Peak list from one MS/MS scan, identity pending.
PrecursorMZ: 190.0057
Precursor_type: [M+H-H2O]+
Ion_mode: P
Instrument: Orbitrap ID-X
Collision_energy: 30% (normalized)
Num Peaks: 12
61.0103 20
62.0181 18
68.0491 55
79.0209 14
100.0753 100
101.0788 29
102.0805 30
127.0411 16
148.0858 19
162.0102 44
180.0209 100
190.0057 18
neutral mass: 207.0087
precursor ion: C10H5ClNO+
fragments: 162.0102 C9H5ClN+, 127.0411 C9H5N+
formula: C10H6ClNO2
smiles: O=C(O)c1cc(Cl)cc2cccnc12
